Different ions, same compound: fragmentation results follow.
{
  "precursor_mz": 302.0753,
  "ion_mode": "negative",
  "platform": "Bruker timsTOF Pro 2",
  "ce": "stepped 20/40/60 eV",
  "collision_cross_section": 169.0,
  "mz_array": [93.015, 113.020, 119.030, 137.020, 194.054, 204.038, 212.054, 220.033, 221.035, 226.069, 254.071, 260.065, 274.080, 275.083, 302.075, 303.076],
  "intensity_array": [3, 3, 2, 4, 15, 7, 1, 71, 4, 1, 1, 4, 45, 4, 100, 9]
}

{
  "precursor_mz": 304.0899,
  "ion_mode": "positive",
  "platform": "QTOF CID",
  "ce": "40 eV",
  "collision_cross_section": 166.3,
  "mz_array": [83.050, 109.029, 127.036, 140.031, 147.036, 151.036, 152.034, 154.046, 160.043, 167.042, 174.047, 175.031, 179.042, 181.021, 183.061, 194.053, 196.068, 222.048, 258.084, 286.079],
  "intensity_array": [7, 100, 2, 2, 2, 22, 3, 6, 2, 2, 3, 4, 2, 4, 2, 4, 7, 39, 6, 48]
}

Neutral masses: 303.0826 from 302.0753 as [M-H]-; 303.0826 from 304.0899 as [M+H]+.
1. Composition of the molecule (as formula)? C15H11F2N3O2
2. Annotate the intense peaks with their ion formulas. from the [M-H]- precursor, 274.080 C14H10F2N3O-, 260.065 C13H8F2N3O-, 220.033 C10H4F2N3O-, 204.038 C10H4F2N3-, 194.054 C9H6F2N3-
3. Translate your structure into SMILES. c1coc(C)c1C(=O)Nc1cc(-c2c(F)cccc2F)[nH]n1
